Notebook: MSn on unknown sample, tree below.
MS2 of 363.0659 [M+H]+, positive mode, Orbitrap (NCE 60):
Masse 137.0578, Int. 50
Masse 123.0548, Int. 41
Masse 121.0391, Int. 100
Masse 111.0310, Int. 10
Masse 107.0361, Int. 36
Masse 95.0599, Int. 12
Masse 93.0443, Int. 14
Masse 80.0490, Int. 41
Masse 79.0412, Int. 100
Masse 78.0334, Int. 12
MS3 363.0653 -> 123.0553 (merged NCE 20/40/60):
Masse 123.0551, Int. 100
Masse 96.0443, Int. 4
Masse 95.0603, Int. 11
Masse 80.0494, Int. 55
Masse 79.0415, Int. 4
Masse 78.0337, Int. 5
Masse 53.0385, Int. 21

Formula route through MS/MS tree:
C16H13ClFN4O3+ -(C10H6ClFN2O2)-> C6H7N2O+
So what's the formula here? C16H12ClFN4O3. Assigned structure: O=C(NNC1CC(=O)N(c2ccc(F)c(Cl)c2)C1=O)c1ccncc1.
